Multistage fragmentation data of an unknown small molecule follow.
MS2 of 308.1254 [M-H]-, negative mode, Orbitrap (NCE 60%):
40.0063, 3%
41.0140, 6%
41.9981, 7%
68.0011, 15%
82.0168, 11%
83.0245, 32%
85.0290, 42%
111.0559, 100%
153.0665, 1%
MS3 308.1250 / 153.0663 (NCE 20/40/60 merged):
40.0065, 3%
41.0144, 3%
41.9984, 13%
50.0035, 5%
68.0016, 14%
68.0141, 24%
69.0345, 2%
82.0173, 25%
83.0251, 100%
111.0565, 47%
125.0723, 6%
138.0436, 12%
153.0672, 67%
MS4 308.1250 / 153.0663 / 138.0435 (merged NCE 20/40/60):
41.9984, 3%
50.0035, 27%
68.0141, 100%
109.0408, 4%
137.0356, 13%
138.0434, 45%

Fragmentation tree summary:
C14H18N3O5-, minus C7H9NO3 gives C7H9N2O2-, minus CH3 gives C6H6N2O2-
1. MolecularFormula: C14H19N3O5
2. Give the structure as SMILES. C(=O)(N1CCOC(c2noc(C(C)C)n2)C1)C1(C(=O)O)CC1
